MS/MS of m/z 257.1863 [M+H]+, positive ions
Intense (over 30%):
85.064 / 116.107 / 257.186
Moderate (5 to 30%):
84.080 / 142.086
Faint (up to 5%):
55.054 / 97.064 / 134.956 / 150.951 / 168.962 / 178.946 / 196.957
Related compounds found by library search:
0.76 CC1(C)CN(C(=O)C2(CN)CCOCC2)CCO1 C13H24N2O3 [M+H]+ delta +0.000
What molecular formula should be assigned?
C13H24N2O3
Assign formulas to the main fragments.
142.086 C7H12NO2+, 116.107 C6H14NO+, 85.064 C5H9O+, 84.080 C5H10N+
Which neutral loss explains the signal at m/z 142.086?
C6H13NO
What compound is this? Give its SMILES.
O1CCCC(CNC(=O)N(C)C2CC(OC)C2)C1
Instrument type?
Orbitrap ID-X
Which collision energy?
NCE 20
